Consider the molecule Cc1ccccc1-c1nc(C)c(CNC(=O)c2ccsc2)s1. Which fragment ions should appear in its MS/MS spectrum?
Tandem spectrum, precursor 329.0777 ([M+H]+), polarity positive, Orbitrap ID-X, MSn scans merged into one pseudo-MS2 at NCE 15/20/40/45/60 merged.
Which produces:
44.9794 (6),
73.0106 (3),
85.0106 (6),
91.0541 (5),
110.9898 (17),
118.0651 (5),
128.0620 (3),
134.0183 (3),
135.0263 (23),
159.0263 (6),
161.0419 (4),
168.0808 (4),
190.0685 (10),
202.0684 (18),
329.0773 (100)
